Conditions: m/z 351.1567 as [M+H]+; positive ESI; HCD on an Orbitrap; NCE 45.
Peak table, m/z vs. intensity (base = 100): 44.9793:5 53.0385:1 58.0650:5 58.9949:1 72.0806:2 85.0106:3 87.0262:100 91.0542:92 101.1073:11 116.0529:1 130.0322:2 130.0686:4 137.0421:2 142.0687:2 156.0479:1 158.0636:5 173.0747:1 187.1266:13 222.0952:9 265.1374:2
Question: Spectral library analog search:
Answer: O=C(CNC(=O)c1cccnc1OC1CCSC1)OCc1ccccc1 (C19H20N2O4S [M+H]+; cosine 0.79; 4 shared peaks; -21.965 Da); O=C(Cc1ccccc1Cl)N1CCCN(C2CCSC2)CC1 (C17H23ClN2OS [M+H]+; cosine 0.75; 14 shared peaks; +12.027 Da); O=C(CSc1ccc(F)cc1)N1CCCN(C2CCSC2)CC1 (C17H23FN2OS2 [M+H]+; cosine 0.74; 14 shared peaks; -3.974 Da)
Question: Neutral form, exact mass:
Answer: 350.1487
Question: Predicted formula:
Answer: C18H26N2OS2
Question: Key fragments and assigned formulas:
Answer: 222.0952 C12H16NOS+; 187.1266 C9H19N2S+; 101.1073 C5H13N2+; 91.0542 C7H7+; 87.0262 C4H7S+
Question: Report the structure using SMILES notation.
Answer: O=C(CSCc1ccccc1)N1CCCN(C2CCSC2)CC1
